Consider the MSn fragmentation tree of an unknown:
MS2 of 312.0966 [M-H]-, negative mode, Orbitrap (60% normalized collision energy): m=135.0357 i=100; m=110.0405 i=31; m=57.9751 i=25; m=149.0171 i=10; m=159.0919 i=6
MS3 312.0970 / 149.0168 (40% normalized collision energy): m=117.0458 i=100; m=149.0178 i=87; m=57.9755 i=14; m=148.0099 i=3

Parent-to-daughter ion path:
C17H15FN3S-, minus C10H10FN gives C7H5N2S-
{"formula": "C17H16FN3S", "smiles": "Fc1ccccc1NC(=S)NCCc1c[nH]c2ccccc12"}
